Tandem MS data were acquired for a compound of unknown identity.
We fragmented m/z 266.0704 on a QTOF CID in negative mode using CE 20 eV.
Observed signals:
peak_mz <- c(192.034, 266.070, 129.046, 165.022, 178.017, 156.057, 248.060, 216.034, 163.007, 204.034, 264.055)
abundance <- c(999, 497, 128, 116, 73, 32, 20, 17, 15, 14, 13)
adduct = [M-H]-
precursor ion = C12H13ClN3O2-
fragments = 192.034 C9H7ClN3-; 165.022 C8H6ClN2-; 129.046 C8H5N2-
formula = C12H14ClN3O2
rdbe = 7
groups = alcohol, methoxy, pyridine, aryl chloride
smiles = COCC(O)CNc1ccc2cc(Cl)cnc2n1
